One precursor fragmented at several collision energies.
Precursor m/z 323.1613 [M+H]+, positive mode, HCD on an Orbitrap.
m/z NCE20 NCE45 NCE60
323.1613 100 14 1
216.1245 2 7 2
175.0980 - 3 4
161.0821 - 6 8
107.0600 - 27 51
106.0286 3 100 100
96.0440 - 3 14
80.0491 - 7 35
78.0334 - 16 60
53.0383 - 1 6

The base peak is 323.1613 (C17H19N6O+) when the collision energy is low and 106.0286 (C6H4NO+) when it is high.
- MS2 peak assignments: 107.0600 C6H7N2+; 106.0286 C6H4NO+; 96.0440 C5H6NO+; 80.0491 C5H6N+; 78.0334 C5H4N+
- Give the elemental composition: C17H18N6O
- Translate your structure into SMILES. Cc1cccc2nnc(N3CCN(C(=O)c4cccnc4)CC3)n12
- Exam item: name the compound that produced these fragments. 1-{5-METHYL-[1,2,4]TRIAZOLO[4,3-A]PYRIDIN-3-YL}-4-(PYRIDINE-3-CARBONYL)PIPERAZINE
